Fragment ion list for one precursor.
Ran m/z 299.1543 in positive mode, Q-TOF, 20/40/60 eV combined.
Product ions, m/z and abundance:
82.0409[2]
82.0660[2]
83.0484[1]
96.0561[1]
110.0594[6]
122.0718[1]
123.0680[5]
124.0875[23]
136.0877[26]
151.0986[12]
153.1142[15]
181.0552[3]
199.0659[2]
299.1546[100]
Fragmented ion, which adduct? [M+H]+. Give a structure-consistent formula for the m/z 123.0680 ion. C5H7N4+. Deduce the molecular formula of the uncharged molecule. C13H22N4O2S. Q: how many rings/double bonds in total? 5. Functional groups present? sulfonamide. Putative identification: 1-cyclopentyl-N-({5H,6H,7H,8H-[1,2,4]triazolo[4,3-a]pyridin-3-yl}methyl)methanesulfonamide. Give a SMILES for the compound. C1CCCc2nnc(CNS(=O)(=O)CC3CCCC3)n21.
